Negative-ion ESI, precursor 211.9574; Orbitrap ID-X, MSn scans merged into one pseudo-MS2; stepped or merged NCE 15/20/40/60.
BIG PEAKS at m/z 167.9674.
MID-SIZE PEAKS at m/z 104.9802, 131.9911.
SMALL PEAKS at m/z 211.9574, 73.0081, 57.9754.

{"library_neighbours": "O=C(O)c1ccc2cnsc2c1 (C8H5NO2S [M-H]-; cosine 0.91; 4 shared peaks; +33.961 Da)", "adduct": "[M-H]-", "neutral_mass": "212.9651", "formula": "C8H4ClNO2S", "fragments": "167.9674 C7H3ClNS-; 131.9911 C7H2NS-", "neutral_losses": "CO2 (carbon dioxide) to 167.9674", "groups": "carboxylic acid; pyridine; thiophene; aryl chloride", "smiles": "O=C(O)c1csc2ncc(Cl)cc12"}
